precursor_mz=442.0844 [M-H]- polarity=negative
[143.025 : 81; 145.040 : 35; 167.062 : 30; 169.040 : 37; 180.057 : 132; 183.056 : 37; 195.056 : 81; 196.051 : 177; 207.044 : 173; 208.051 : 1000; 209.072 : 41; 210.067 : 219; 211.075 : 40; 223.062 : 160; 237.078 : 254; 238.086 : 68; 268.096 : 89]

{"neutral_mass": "443.0916", "candidate_formulas": "C21H19Cl2N5O2 (+0.2 ppm), C12H21ClF3N3O9 (-0.4 ppm), C16H27ClNO7PS (-4.0 ppm); 147 CHNOPSFCl formulas within 5 ppm", "formula": "C21H19Cl2N5O2", "precursor_ion": "C21H18Cl2N5O2-", "smiles": "CC(Oc1ccc2[nH]nc(C=Cc3cnn(CCO)c3)c2c1)c1c(Cl)cncc1Cl", "instrument": "Orbitrap ID-X", "collision_energy": "NCE 60%"}
